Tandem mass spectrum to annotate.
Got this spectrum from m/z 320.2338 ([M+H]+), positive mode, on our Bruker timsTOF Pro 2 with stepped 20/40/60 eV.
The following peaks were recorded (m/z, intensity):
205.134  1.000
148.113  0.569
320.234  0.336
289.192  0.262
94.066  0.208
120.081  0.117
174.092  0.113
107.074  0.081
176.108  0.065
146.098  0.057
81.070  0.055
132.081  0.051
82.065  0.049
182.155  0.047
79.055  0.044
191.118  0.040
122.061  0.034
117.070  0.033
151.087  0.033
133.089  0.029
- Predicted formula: C18H29N3O2
- Structure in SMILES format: CNC(=O)c1ccc(C2CCCCN2CC2CCCCO2)n1C
